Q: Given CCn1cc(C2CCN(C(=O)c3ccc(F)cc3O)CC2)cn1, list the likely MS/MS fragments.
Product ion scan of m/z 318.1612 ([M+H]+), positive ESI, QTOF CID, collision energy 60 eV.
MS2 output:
# Large, 30-100%
83.030 [C5H4F+]; 139.020 [C7H4FO2+]
# Medium, 5-30%
80.050; 82.066 [C5H8N+]; 84.082 [C5H10N+]; 97.077 [C5H9N2+]; 111.025 [C6H4FO+]; 123.092; 125.108 [C7H13N2+]; 180.150
# Small, 0-5%
81.045; 95.062; 108.081 [C7H10N+]; 109.077
Ion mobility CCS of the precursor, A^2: 169.5
